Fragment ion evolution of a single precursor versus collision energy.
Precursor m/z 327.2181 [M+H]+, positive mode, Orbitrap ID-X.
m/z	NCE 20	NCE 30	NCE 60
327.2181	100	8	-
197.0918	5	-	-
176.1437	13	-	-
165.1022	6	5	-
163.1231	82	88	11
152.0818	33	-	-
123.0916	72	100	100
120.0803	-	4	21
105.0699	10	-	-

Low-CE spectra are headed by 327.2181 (C19H27N4O+); high-CE spectra are headed by 123.0916 (C7H11N2+).
Main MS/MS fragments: 163.1231 C10H15N2+; 123.0916 C7H11N2+; 120.0803 C8H10N+; 105.0699 C8H9+. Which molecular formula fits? C19H26N4O. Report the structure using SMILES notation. Cc1n[nH]c(C)c1C(C)CC(=O)N1CCN(c2ccccc2)CC1.
